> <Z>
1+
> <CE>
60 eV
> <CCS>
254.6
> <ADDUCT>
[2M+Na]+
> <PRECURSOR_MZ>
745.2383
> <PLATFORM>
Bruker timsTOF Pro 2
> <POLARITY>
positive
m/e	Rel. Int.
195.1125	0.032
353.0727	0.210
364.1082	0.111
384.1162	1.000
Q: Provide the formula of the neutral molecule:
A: C15H18F3N3O4
Q: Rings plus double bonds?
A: 7
Q: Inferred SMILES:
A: CNC(=O)C1(COC)CCCN1C(=O)c1ccc(C(F)(F)F)c(=O)[nH]1
